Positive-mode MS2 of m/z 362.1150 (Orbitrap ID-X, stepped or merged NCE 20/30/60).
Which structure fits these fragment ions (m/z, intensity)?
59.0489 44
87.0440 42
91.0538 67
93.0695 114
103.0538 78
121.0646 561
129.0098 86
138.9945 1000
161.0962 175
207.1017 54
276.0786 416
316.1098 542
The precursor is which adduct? [M+H]+. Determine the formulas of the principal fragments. 316.1098 C18H19ClNO2+, 138.9945 C7H4ClO+, 121.0646 C8H9O+. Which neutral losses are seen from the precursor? CH2O2 (formic acid (or H2O + CO)) to 316.1098. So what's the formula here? C19H20ClNO4. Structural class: Phenoxyacetic acid derivatives. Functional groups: carboxylic acid, amide, benzene ring, aryl chloride. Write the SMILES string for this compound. O=C(NCCc1ccc(OC(C)(C)C(=O)O)cc1)c1ccc(Cl)cc1. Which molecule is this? bezafibrate.
